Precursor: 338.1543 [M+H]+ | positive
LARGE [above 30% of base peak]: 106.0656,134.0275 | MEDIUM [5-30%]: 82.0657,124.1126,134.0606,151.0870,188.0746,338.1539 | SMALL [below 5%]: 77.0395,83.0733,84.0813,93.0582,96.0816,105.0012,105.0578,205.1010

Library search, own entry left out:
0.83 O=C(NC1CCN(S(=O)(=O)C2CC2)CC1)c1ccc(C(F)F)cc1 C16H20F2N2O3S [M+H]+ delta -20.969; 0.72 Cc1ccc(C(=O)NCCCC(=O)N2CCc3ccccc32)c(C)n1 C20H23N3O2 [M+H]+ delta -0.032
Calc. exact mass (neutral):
337.1460
Neutral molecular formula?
C16H23N3O3S
Characteristic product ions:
84.0813 = tetrahydropyridinium (piperidine type)
Moieties:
amide, sulfonamide, pyridine, piperidine
Proposed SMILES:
O=C(CCc1ccncc1)NC1CCN(S(=O)(=O)C2CC2)CC1
Best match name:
N-[1-(cyclopropanesulfonyl)piperidin-4-yl]-3-(pyridin-4-yl)propanamide
Instrument:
Bruker timsTOF Pro 2
Which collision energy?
40 eV
CCS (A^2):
171.6
